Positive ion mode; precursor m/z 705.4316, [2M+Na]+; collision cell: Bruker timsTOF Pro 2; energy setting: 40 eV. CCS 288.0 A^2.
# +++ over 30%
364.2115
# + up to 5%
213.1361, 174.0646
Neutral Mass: 341.2216
Formula: C19H27N5O
Fragments: 364.2115 C19H27N5NaO+; 213.1361 C12H18N2Na+
Smiles: CCc1nn(C)cc1NC(=O)N1CCN(c2cc(C)ccc2C)CC1
Name: 4-(2,5-dimethylphenyl)-N-(3-ethyl-1-methyl-1H-pyrazol-4-yl)piperazine-1-carboxamide
